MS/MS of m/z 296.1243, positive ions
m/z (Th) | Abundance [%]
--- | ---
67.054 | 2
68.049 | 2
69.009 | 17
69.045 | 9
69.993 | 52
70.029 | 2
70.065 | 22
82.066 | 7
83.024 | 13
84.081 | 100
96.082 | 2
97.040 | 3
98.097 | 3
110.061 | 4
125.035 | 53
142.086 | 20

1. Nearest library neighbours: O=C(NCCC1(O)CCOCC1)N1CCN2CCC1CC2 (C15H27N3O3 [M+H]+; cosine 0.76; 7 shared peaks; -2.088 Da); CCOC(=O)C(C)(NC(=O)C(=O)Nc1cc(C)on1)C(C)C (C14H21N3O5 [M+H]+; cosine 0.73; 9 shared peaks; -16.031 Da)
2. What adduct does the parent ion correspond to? [M+H]+
3. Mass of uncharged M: 295.1168
4. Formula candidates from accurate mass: C13H17N3O5 (+0.7 ppm), C19H15F2N (-0.8 ppm), C13H23ClFNOS (-0.9 ppm), C11H22NO6P (-4.9 ppm), C8H17F4N3O4 (+5.1 ppm); 28 CHNOPSFCl formulas within 10 ppm
5. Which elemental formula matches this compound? C13H17N3O5
6. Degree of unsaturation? 7
7. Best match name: methyl 1-{[(5-methyl-1,2-oxazol-3-yl)carbamoyl]carbonyl}piperidine-2-carboxylate
8. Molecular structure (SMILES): COC(=O)C1CCCCN1C(=O)C(=O)Nc1cc(C)on1
9. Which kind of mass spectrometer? Bruker timsTOF Pro 2
10. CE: 60 eV
11. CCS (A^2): 168.1
